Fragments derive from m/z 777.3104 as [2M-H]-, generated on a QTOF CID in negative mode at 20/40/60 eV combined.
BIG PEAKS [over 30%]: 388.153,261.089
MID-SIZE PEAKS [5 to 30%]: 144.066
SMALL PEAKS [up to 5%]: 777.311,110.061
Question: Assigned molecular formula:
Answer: C19H23N3O6
Question: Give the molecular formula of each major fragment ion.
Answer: 388.153 C19H22N3O6-, 144.066 C6H10NO3-
Question: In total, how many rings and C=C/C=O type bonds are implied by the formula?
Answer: 10
Question: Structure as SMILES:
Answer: CCOc1ccc(-c2noc(CCC(=O)N3CCOC(CC(=O)O)C3)n2)cc1
